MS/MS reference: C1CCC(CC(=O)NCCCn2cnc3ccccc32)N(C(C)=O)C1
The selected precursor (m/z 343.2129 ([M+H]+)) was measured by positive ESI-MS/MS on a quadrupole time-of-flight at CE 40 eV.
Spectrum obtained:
strong (>30%): 84.0809 [C5H10N+] 126.0919 [C7H12NO+]
medium (5-30%): 100.0759 [C5H10NO+] 125.1078 [C7H13N2+] 168.1027 [C9H14NO2+] 225.1605 [C12H21N2O2+]
Collision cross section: 176.7
